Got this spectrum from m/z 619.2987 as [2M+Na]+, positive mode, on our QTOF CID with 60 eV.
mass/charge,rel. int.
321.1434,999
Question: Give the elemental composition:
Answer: C15H18N6O
Question: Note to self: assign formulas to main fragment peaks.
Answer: 321.1434 C15H18N6NaO+
